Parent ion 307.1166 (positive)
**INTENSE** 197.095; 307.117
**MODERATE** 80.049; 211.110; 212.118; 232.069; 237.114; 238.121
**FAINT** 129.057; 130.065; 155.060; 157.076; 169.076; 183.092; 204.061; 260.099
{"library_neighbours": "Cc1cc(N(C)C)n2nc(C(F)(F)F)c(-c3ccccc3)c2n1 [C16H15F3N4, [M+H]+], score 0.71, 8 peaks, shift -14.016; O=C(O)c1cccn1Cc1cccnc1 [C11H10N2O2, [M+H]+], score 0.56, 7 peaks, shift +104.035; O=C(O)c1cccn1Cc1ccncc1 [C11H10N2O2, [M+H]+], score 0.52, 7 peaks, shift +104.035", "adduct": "[M+H]+", "formula": "C15H13F3N4", "name": "N,5-dimethyl-3-phenyl-2-(trifluoromethyl)pyrazolo[1,5-a]pyrimidin-7-amine", "smiles": "CNc1cc(C)nc2c(-c3ccccc3)c(C(F)(F)F)nn12", "instrument": "Orbitrap ID-X, MSn scans merged into one pseudo-MS2", "collision_energy": "NCE 20/40/60 merged"}
